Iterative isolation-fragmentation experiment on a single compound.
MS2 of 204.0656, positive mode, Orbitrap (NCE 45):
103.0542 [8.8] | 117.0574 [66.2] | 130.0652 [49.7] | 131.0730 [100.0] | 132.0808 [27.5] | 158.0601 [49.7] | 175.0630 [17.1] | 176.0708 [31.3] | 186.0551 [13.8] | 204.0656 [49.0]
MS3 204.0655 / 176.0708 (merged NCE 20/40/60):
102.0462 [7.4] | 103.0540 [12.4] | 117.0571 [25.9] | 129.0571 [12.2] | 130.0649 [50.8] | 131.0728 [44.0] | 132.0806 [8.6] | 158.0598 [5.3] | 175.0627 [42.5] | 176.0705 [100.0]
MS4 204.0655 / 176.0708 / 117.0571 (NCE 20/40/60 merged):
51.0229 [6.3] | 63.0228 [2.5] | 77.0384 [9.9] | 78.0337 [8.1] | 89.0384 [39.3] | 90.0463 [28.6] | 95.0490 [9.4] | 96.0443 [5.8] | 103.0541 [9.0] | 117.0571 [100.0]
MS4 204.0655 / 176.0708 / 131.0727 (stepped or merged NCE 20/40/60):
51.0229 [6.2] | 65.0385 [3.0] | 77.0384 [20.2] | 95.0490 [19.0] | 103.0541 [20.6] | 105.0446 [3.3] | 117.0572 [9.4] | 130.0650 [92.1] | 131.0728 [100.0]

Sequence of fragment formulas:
C11H10NO3+, minus CO gives C10H10NO2+, minus C2H3O2 gives C8H7N+
C11H10NO3+, minus CO gives C10H10NO2+, minus CHO2 gives C9H9N+
{"adduct": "[M+H]+", "formula": "C11H9NO3", "smiles": "Cc1nc(-c2ccco2)ccc1C(=O)O"}
